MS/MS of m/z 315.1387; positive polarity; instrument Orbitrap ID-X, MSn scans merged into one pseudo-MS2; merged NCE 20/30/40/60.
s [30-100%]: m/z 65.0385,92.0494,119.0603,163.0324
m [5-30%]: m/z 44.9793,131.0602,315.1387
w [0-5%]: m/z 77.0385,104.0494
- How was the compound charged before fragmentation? [M+H]+
- Mass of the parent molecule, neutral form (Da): 314.1314
- Which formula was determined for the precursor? C15H19N6S+
- Exercise: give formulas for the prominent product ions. 163.0324 C8H7N2S+; 131.0602 C8H7N2+; 119.0603 C7H7N2+
- Annotation, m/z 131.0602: C8H7N2+
- Neutral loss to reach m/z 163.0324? C7H12N4
- Which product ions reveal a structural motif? 77.0385 = phenyl
- Formula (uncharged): C15H18N6S
- rdbe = 10
- Substructures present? thioether; benzene ring; imidazole
- Give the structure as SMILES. c1ccc2[nH]c(CSc3nnnn3C3CCCCC3)nc2c1
